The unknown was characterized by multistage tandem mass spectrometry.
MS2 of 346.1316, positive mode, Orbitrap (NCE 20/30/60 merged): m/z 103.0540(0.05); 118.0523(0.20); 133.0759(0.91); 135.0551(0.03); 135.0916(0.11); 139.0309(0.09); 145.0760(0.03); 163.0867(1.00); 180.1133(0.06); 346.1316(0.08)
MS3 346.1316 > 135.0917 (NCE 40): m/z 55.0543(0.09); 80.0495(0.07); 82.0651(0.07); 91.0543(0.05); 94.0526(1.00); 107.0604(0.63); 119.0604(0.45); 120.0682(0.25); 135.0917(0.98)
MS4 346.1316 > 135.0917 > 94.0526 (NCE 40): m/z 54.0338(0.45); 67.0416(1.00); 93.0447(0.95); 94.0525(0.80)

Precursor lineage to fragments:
C18H21ClN3O2+ -(C10H10ClNO2)-> C8H11N2+ -(C3H5)-> C5H6N2+
Adduct: [M+H]+
Formula: C18H20ClN3O2
Smiles: O=C(CCc1cccc(Cl)c1)NC1(c2ncccn2)CCOCC1
Name: 3-(3-chlorophenyl)-N-[4-(pyrimidin-2-yl)oxan-4-yl]propanamide
